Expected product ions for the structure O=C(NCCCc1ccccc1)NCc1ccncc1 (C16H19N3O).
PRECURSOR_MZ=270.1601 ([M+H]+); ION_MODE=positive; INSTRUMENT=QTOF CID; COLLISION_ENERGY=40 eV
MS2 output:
80.0501 13
91.0547 20
93.0578 25
107.0611 17
109.0763 3
135.0560 100
Collision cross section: 168.9
